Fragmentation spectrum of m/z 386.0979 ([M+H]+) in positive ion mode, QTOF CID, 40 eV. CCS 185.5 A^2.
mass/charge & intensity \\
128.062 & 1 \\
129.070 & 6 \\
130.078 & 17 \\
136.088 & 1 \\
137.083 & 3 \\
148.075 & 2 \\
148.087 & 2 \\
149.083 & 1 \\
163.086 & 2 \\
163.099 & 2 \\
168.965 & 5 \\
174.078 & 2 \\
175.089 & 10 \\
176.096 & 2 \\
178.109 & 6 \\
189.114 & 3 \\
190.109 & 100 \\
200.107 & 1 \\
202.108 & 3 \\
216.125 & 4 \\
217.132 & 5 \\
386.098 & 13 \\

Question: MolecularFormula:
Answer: C18H20BrN5
Question: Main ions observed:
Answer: 190.109 C9H12N5+, 130.078 C10H10+, 129.070 C10H9+
Question: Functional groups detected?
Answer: benzene ring; pyrimidine; aryl bromide
Question: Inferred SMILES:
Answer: CC(C)c1cc(N2CC(Cc3ccccc3Br)C2)n2ncnc2n1
